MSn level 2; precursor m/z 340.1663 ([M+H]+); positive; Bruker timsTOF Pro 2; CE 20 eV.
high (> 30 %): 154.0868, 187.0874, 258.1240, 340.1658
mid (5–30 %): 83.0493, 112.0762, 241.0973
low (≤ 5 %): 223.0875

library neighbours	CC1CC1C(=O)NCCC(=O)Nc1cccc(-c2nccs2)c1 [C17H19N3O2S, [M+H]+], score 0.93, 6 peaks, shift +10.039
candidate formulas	C19H21N3O3 (+2.2 ppm), C16H25ClF3NO (+4.0 ppm), C15H25F3NO2P (+4.5 ppm), C14H21F4N3O2 (+6.0 ppm); 44 CHNOPSFCl formulas within 10 ppm
formula	C19H21N3O3
smiles	CC1CC1C(=O)NCCC(=O)Nc1cccc(Oc2ccncc2)c1
